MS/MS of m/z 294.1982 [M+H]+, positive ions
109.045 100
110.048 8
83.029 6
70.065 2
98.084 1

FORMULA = C16H24FN3O
FRAGMENTS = 109.045 C7H6F+
GROUPS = amide; tertiary amine; benzene ring; piperazine; aryl fluoride
SMILES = CN1CCN(CCCNC(=O)Cc2cccc(F)c2)CC1
INSTRUMENT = Bruker timsTOF Pro 2
COLLISION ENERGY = 60 eV
CCS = 167.8
